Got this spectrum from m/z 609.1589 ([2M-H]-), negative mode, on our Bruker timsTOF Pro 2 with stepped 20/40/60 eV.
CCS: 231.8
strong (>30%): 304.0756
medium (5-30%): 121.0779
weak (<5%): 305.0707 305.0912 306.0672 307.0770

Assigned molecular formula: C14H15N3O3S. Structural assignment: Cn1cc(C2C(C(=O)O)CC(=O)N2Cc2ccsc2)cn1. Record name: 2-(1-methyl-1H-pyrazol-4-yl)-5-oxo-1-[(thiophen-3-yl)methyl]pyrrolidine-3-carboxylic acid.
